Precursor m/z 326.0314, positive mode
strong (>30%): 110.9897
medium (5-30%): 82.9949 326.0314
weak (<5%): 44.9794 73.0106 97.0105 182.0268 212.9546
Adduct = [M+H]+
Formula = C14H12FNO3S2
Precursor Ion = C14H13FNO3S2+
Fragments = 110.9897 C5H3OS+, 82.9949 C4H3S+
Smiles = O=C(c1ccsc1)N1CC(S(=O)(=O)c2ccc(F)cc2)C1
Instrument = Orbitrap ID-X, MSn scans merged into one pseudo-MS2
Collision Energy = merged NCE 20/30/40/60
